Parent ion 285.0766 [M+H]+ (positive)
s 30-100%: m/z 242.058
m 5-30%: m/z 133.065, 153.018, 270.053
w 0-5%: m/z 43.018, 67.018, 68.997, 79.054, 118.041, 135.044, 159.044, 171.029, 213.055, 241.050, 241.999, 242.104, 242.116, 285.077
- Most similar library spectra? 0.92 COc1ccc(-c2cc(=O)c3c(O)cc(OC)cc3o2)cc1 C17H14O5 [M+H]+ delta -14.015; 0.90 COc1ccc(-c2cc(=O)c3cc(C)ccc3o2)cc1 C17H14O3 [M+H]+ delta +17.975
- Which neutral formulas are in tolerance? C11H15F3O3S (-0.3 ppm), C12H8F4N4 (+2.9 ppm), C16H12O5 (+3.0 ppm), C10H5FN10 (+3.7 ppm); 19 CHNOPSFCl formulas within 5 ppm
- Formula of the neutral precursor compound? C16H12O5
- Looking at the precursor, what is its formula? C16H13O5+
- Biosynthetic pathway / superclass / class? Shikimates and Phenylpropanoids > Flavonoids > Flavones
- Assigned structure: c1(-c2cc(=O)c3c(O)cc(O)cc3o2)ccc(OC)cc1
- So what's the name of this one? acacetin
- Organism(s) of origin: Ginkgo biloba, Carthamus tinctorius, Volkameria inermis and 106 more
- Which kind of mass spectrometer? Orbitrap ID-X
- Collision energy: NCE 60
